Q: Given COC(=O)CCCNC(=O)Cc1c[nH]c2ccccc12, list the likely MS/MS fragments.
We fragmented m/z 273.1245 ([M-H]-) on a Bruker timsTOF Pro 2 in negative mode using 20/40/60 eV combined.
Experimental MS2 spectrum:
m/e rel_int annotation
82.0290 0.04 C4H4NO-
84.0452 0.43 C4H6NO-
102.0556 0.11 C4H8NO2-
128.0499 0.21 C9H6N-
130.0663 0.22 C9H8N-
156.0451 0.24 C10H6NO-
241.0981 0.71 C14H13N2O2-
273.1242 1.00 C15H17N2O3-
Collision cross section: 174.3
